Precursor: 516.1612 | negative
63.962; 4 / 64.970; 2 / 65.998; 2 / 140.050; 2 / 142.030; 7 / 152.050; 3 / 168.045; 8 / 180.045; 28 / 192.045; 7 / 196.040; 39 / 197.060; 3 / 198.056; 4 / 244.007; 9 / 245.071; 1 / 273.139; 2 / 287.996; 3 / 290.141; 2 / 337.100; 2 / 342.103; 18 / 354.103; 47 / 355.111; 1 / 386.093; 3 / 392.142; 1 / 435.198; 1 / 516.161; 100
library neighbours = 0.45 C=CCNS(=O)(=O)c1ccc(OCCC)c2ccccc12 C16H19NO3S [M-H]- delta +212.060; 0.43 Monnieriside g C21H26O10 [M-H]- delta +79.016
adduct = [M-H]-
candidate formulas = C23H22F3N7O4 (-0.1 ppm), C20H35Cl2FN3O5P (+1.8 ppm), C25H31N3O5S2 (-3.9 ppm); 198 CHNOPSFCl formulas within 5 ppm
formula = C25H31N3O5S2
fragments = 192.045 C13H6NO-, 63.962 O2S-
smiles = O=S(=O)(NC1CCCCC1)c1ccc2c(c1)C(=NO)c1cc(S(=O)(=O)NC3CCCCC3)ccc1-2
name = FIN56
instrument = Orbitrap ID-X, MSn scans merged into one pseudo-MS2
collision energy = merged NCE 20/40/60
